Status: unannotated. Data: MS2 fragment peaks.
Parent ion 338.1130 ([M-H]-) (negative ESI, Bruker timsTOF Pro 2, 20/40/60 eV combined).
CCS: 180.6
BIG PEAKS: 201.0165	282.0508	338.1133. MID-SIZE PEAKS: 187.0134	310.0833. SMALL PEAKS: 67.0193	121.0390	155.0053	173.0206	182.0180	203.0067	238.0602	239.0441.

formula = C16H16F3N3O2
smiles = O=c1[nH]c(C(F)(F)F)ccc1-c1noc(C2(C3CCC3)CCC2)n1
